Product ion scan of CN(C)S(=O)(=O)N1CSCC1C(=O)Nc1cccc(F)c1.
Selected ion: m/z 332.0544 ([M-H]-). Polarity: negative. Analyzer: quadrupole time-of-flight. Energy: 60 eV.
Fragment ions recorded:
strong (>30%): 110.041 84.975
medium (5-30%): 90.034
weak (<5%): 64.970 63.962 77.977 104.989 108.012
Ion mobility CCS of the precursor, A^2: 169.2
